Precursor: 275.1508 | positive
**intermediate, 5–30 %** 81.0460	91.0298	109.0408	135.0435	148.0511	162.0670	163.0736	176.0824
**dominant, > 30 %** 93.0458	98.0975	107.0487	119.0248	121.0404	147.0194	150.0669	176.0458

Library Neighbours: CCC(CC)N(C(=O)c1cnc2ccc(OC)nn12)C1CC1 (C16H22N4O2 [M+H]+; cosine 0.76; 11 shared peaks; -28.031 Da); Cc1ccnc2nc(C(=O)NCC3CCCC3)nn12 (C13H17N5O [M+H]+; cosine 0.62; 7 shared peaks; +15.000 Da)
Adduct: [M+H]+
Neutral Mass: 274.1430
Candidate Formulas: C6H20ClFN8O (+0.9 ppm), C14H18N4O2 (+2.0 ppm), C8H20F2N4O4 (-6.3 ppm), C9H18F4N4O (+6.7 ppm), C13H22O6 (+6.9 ppm); 12 CHNOPSFCl formulas within 10 ppm
Formula: C14H18N4O2
Fragments: 176.0458 C8H6N3O2+, 150.0669 C7H8N3O+, 148.0511 C7H6N3O+, 147.0194 C7H3N2O2+, 119.0248 C6H3N2O+, 107.0487 C7H7O+, 98.0975 C6H12N+
Smiles: COc1ccc2ncc(C(=O)N3CCCCCC3)n2n1
Instrument: Bruker timsTOF Pro 2
Collision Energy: 60 eV
Ccs: 164.4
